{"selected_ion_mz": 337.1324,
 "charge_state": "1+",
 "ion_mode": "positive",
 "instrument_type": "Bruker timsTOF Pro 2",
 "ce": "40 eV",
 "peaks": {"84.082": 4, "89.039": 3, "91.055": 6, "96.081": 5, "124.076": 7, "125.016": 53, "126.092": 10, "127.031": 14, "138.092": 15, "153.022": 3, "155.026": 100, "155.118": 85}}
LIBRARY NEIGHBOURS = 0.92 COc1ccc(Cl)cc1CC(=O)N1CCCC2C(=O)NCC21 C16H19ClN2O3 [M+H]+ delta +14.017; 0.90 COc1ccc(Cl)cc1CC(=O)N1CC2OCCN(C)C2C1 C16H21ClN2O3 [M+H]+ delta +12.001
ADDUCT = [M+H]+
FORMULA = C17H21ClN2O3
FRAGMENTS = 155.118 C8H15N2O+; 155.026 C8H8ClO+; 138.092 C8H12NO+; 127.031 C7H8Cl+; 126.092 C7H12NO+; 125.016 C7H6Cl+; 124.076 C7H10NO+; 91.055 C7H7+
DIAGNOSTIC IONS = 125.016 = chlorobenzyl, 91.055 = benzyl/tropylium, 84.082 = tetrahydropyridinium (piperidine type)
RDBE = 8
SMILES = c1(OC)ccc(Cl)cc1CC(=O)N1CCCC2C(=O)N(C)CC21
